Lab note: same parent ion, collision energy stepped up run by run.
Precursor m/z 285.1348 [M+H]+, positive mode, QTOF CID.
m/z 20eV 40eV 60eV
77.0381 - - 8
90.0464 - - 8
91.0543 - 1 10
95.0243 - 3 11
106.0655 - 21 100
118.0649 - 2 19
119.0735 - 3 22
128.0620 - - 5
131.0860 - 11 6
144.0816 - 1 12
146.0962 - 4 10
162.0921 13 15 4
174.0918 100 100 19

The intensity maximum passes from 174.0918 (C11H12NO+) at low energy to 106.0655 (C7H8N+) at high energy.
Major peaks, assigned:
174.0918 C11H12NO+, 162.0921 C10H12NO+, 144.0816 C10H10N+, 131.0860 C10H11+, 119.0735 C8H9N+, 118.0649 C8H8N+, 106.0655 C7H8N+, 95.0243 C4H3N2O+
Anyone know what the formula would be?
C15H16N4O2
Elucidated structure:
O=C(NCc1ccc(N2CCCC2=O)cc1)c1cc[nH]n1
